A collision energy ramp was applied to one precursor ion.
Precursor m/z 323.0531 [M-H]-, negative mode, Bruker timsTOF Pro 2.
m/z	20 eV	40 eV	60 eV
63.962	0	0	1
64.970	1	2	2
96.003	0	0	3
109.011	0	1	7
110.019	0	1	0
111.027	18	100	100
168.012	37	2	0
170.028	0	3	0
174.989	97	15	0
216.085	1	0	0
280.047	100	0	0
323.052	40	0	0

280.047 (C13H14NO2S2-) dominates at low energy and 111.027 (C6H7S-) at high energy.
1. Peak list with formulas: 280.047 C13H14NO2S2-; 174.989 C6H7O2S2-; 168.012 C7H6NO2S-; 111.027 C6H7S-
2. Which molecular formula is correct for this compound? C14H16N2O3S2
3. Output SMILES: Cc1cc(S(=O)(=O)NC(C(N)=O)c2ccccc2)c(C)s1
